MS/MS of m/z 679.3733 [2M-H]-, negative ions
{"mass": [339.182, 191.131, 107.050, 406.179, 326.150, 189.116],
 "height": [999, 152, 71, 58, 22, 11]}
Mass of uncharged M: 340.1899
MolecularFormula: C19H24N4O2
Assign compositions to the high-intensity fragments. 339.182 C19H23N4O2-, 191.131 C10H15N4-, 107.050 C7H7O-
Identify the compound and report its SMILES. Cc1ccccc1OCC(=O)N1CCC(c2n[nH]c(C3CC3)n2)CC1
Instrument: Bruker timsTOF Pro 2
Which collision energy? 20/40/60 eV combined
Collision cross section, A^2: 274.5
